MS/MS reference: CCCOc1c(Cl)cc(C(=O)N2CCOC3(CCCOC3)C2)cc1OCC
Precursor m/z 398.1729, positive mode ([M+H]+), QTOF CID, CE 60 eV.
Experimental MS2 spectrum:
[79.019,0.04](C5H3O+) [97.066,0.07](C6H9O+) [107.014,0.10](C6H3O2+) [114.995,0.05] [142.990,0.29] [170.986,1.00]
[199.017,0.27](C9H8ClO3+)
CCS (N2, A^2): 197.3
